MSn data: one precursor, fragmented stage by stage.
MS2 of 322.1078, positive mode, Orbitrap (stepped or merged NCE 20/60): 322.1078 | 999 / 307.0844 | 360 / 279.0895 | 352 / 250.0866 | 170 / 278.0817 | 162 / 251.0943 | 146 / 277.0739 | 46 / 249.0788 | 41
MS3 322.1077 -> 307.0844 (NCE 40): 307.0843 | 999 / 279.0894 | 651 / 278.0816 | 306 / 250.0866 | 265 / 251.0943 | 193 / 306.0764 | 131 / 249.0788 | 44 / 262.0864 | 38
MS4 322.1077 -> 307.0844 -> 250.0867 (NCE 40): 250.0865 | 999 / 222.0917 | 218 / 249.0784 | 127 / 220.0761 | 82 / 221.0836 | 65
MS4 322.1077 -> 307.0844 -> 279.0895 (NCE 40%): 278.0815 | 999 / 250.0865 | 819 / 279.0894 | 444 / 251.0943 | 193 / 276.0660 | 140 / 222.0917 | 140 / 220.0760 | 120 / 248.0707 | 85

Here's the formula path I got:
C19H16NO4+ -(CH3)-> C18H13NO4+ -(C2HO2)-> C16H12NO2+
C19H16NO4+ -(CH3)-> C18H13NO4+ -(CO)-> C17H13NO3+
- Adduct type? [M]+
- What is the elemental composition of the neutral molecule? C19H16NO4+
- Which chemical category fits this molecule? Alkaloids and derivatives / Protoberberine alkaloids and derivatives
- How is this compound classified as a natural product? Alkaloids / Tyrosine alkaloids
- Deduced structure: COc1cc2c(cc1O)CC[n+]1cc3c4c(ccc3cc1-2)OCO4
- Substance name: Groenlandicine
